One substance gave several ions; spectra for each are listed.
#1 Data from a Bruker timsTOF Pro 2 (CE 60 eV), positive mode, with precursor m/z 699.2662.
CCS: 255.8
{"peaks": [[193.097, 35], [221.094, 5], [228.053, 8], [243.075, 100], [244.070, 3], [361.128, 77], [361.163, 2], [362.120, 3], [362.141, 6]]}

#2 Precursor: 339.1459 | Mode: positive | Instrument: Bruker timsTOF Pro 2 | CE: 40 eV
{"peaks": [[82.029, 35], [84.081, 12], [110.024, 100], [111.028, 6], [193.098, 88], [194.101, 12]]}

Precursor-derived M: 338.1385 from 699.2662 as [2M+Na]+, 338.1386 from 339.1459 as [M+H]+.
{"formula": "C18H18N4O3", "fragments": "from the [M+H]+ precursor, 193.098 C10H13N2O2+, 110.024 C5H4NO2+, 84.081 C5H10N+, 82.029 C4H4NO+", "smiles": "N1(C(=O)c2cc(C)no2)CCCCC1c1nc(-c2ccccc2)no1"}
